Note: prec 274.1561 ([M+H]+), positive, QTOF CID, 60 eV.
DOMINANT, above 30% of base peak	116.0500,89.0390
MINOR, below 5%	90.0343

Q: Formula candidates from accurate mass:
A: C12H20FN3O3 (-0.2 ppm), C15H19N3O2 (+4.0 ppm), C12H23ClF3N (+6.3 ppm), C8H16FN9O (+9.7 ppm); 14 CHNOPSFCl formulas within 10 ppm
Q: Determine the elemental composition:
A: C15H19N3O2
Q: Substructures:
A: amide; methoxy; tertiary amine; nitrile; benzene ring; pyrrolidine
Q: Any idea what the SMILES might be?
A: COCC1(C(N)=O)CCCN1Cc1ccc(C#N)cc1
